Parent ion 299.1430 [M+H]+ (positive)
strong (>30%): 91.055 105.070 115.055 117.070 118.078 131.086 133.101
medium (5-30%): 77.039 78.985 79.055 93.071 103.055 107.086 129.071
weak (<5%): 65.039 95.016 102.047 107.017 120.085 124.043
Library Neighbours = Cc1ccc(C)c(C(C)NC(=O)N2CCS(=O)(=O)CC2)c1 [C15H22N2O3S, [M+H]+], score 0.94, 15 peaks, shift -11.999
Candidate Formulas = C11H23FN2O4S (-1.8 ppm), C14H22N2O3S (+2.0 ppm), C12H24FO5P (+4.0 ppm); 30 CHNOPSFCl formulas within 10 ppm
Formula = C14H22N2O3S
Precursor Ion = C14H23N2O3S+
Fragments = 133.101 C10H13+, 117.070 C9H9+, 115.055 C9H7+, 105.070 C8H9+, 91.055 C7H7+
Diagnostic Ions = 91.055 = benzyl/tropylium, 77.039 = phenyl
Smiles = S(C)(=O)(=O)CCNC(=O)NC(C)c1cccc(C)c1C
Instrument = Bruker timsTOF Pro 2
Collision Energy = 60 eV
Ccs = 165.1
